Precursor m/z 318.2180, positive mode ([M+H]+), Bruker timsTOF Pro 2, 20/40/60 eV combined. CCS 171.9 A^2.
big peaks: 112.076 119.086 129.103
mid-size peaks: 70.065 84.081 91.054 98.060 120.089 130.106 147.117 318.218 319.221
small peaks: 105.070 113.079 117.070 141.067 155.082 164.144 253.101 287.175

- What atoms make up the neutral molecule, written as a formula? C18H27N3O2
- Give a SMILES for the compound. Cc1cc(C)cc(CC(C)NC(=O)NC2CCC(=O)N(C)C2)c1
